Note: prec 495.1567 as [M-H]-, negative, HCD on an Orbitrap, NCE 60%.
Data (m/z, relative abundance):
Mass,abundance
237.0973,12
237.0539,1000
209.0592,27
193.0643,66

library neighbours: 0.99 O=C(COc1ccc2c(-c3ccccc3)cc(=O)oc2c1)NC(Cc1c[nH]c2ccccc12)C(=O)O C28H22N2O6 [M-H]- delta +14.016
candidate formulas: C29H24N2O6 (+1.1 ppm), C17H30ClF4N4O4P (+2.1 ppm), C28H33O2PS2 (-4.0 ppm), C14H31ClF2N8O3S2 (+4.6 ppm), C14H29FN4O14 (-4.9 ppm); 206 CHNOPSFCl formulas within 5 ppm
formula: C29H24N2O6
class: Phenylpropanoids and polyketides > Neoflavonoids
smiles: c1ccc2c(CC(NC(=O)C(C)Oc3ccc4c(-c5ccccc5)cc(=O)oc4c3)C(=O)O)c[nH]c2c1
name: EiM07-19711
